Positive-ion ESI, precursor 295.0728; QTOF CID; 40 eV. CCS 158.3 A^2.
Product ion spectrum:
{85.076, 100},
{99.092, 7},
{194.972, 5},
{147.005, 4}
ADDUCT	[M+H]+
FORMULA	C11H13F3N2O2S
SMILES	CC1CN(S(=O)(=O)c2c(F)cc(F)cc2F)CCN1
